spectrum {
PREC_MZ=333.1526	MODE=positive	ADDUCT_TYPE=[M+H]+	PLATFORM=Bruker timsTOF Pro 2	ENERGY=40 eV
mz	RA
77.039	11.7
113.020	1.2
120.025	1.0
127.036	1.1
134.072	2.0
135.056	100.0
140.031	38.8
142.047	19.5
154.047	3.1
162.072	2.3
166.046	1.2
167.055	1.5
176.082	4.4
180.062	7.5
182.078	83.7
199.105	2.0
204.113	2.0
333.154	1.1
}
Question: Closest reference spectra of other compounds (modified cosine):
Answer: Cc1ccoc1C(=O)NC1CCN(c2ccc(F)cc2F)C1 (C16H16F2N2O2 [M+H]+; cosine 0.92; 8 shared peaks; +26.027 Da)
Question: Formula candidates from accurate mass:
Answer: C17H18F2N4O (+1.4 ppm), C13H23F3O6 (+2.0 ppm), C13H27Cl2FN2O2 (+5.9 ppm), C18H27Cl2F (-6.2 ppm), C19H21FO4 (+8.8 ppm); 52 CHNOPSFCl formulas within 10 ppm
Question: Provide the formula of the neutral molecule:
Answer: C17H18F2N4O
Question: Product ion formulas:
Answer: 182.078 C10H10F2N+, 140.031 C7H4F2N+, 135.056 C7H7N2O+
Question: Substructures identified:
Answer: amide, aniline nitrogen, benzene ring, pyrrolidine, pyrazole, aryl fluoride
Question: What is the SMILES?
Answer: O=C(NC1CCN(c2ccc(F)cc2F)C1)c1cc(C2CC2)[nH]n1
